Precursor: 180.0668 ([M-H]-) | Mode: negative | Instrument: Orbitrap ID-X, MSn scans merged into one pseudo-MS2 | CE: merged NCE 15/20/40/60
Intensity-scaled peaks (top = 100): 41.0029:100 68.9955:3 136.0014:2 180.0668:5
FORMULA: C9H11NO3
SMILES: O=C(O)c1cc(C2CCCC2)no1
